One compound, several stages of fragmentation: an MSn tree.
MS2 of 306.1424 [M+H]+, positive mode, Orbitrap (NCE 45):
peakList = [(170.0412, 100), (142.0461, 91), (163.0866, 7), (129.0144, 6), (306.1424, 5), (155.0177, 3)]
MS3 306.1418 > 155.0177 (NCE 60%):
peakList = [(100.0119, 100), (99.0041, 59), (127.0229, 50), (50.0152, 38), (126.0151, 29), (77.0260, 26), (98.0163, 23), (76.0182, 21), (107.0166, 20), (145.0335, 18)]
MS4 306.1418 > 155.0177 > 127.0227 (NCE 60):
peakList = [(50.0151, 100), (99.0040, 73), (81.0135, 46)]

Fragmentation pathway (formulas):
C16H18F2N3O+ -(C9H15N2)-> C7H3F2NO+ -(CO)-> C6H3F2N+
Q: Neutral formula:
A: C16H17F2N3O
Q: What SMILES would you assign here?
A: CN(C(=O)c1c2c(nn1C)CCCC2)c1cc(F)ccc1F
